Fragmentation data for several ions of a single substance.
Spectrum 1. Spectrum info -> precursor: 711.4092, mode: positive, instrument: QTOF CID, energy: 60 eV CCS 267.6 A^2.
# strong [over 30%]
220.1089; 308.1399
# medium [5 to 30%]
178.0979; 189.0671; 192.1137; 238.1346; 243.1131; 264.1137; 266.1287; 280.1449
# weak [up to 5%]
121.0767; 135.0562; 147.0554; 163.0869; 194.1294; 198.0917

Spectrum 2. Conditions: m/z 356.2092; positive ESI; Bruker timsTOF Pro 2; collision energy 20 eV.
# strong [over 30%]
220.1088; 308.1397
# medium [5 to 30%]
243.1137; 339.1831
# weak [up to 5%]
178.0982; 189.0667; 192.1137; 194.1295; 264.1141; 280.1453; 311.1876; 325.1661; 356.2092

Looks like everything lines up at 355.2010 from 711.4092 as [2M+H]+; 355.2019 from 356.2092 as [M+H]+ neutral.
- Best-fit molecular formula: C19H25N5O2
- Main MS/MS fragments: from the [2M+H]+ precursor, 308.1399 C18H18N3O2+; 266.1287 C16H16N3O+; 264.1137 C16H14N3O+; 220.1089 C11H14N3O2+; 178.0979 C9H12N3O+
- Structure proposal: Cc1cc(CN)cc(NC(=O)C2CCC(=O)N(C)C2c2cnn(C)c2)c1
